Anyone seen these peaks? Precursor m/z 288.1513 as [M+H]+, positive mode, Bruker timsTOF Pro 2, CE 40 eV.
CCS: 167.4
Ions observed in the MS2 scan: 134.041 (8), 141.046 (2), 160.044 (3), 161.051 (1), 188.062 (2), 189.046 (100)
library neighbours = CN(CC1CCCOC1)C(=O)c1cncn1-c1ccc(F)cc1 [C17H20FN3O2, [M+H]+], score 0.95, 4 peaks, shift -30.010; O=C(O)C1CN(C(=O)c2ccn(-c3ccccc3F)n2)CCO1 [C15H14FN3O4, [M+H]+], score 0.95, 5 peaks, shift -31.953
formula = C16H18FN3O
precursor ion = C16H19FN3O+
groups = amide, benzene ring, pyrazole, aryl fluoride
smiles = CCN(C(=O)c1ccn(-c2cccc(F)c2)n1)C1CCC1
